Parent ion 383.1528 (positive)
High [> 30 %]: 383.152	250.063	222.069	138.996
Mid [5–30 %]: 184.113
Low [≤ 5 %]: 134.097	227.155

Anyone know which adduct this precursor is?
[M+H]+
Anyone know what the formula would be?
C22H23ClN2O2
Compound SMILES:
O=C(Nc1ccc2c(c1)CCC2)C1CCN(C(=O)c2ccc(Cl)cc2)CC1
Instrument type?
Bruker timsTOF Pro 2
Collision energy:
20 eV
Collision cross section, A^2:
199.1
